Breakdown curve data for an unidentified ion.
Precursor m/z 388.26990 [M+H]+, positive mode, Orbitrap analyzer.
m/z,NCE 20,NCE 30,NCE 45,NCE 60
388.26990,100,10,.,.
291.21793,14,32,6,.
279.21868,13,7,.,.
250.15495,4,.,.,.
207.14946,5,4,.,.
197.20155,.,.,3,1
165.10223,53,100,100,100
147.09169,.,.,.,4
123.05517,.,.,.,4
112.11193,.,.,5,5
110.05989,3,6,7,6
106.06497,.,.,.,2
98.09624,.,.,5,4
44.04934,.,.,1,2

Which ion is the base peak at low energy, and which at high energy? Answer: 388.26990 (C21H34N5O2+) and 165.10223 (C9H13N2O+), respectively.
fragments	291.21793 C16H27N4O+; 279.21868 C15H27N4O+; 165.10223 C9H13N2O+
formula	C21H33N5O2
smiles	Cc1nc(CN2CCC(CNC(=O)c3cn(C)nc3C(C)(C)C)CC2)oc1C
